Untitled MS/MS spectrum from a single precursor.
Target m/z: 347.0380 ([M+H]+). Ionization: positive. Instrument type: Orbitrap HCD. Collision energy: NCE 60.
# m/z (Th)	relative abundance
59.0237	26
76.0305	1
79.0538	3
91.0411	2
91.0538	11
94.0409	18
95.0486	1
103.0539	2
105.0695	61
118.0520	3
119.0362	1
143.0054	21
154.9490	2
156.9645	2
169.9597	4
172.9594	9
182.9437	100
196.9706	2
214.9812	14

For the [M+H]+ case the neutral comes to 347.0380 - 1.0073 = 346.0307 Da.
Allowing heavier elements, C16H15BrN2O2 fits at -2.8 ppm (RDBE 10).
Annotated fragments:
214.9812 C7H8BrN2O+, loss of C9H8O
182.9437 C7H4BrO+, loss of C9H12N2O
169.9597 C6H5BrN+, loss of C10H11NO2
105.0695 C8H9+, loss of C8H7BrN2O2
91.0538 C7H7+, loss of C9H9BrN2O2; benzyl/tropylium
59.0237 CH3N2O+, loss of C15H13BrO
Fragment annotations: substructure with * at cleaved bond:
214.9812 *NNC(=O)c1ccccc1Br
182.9437 *C(=O)c1ccccc1Br
105.0695 *CCc1ccccc1
91.0538 *Cc1ccccc1
With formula C16H15BrN2O2, the structure that explains the spectrum is O=C(CCc1ccccc1)NNC(=O)c1ccccc1Br.
